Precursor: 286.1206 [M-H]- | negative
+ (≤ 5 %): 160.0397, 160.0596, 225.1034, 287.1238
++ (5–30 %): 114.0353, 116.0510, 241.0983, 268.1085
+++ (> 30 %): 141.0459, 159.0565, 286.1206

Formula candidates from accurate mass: C15H17N3O3 (+3.1 ppm), C9H19F2N3O5 (-4.9 ppm), C10H23FNO5P (-6.7 ppm), C8H14FN9O2 (+8.5 ppm); 27 CHNOPSFCl formulas within 10 ppm. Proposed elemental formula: C15H17N3O3. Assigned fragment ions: 268.1085 C15H14N3O2-; 241.0983 C14H13N2O2-; 225.1034 C14H13N2O-; 159.0565 C9H7N2O-; 141.0459 C9H5N2-; 116.0510 C8H6N-; 114.0353 C8H4N-. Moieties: amide; alcohol; benzene ring; indole; piperidine. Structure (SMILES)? c1(C(=O)N2CCC(O)(C(N)=O)CC2)cccc2cc[nH]c12. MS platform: Bruker timsTOF Pro 2. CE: stepped 20/40/60 eV. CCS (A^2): 162.0.
